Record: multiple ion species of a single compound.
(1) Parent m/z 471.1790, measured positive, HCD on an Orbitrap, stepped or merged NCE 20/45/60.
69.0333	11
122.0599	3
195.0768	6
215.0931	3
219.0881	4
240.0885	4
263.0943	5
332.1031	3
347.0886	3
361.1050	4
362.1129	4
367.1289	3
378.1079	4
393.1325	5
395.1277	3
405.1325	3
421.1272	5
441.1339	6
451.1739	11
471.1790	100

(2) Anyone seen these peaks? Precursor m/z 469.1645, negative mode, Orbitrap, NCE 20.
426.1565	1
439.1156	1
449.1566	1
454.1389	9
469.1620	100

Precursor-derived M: 470.1717 from 471.1790 as [M+H]+, 470.1718 from 469.1645 as [M-H]-.
Q: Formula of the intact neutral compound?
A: C22H23FN6O5
Q: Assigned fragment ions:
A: from the [M+H]+ precursor, 451.1739 C22H23N6O5+; 441.1339 C20H18FN6O5+; 421.1272 C20H17N6O5+; 263.0943 C12H12FN4O2+; 69.0333 C4H5O+
Q: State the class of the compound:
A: Benzene and substituted derivatives / Aniline and substituted anilines
Q: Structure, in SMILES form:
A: COc1cc(Nc2ncc(F)c(Nc3ccc4c(n3)NC(=O)C(C)(C)O4)n2)cc(OC)c1OC
